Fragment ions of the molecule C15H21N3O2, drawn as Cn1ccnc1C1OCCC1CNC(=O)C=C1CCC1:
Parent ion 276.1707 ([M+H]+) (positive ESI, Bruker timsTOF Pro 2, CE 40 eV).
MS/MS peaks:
- 95.051  36 C6H7O+
- 122.084  17 C7H10N2+
- 123.092  25 C7H11N2+
- 134.084  10 C8H10N2+
- 135.092  35 C8H11N2+
- 147.092  10 C9H11N2+
- 153.103  100 C8H13N2O+
- 165.103  26 C9H13N2O+
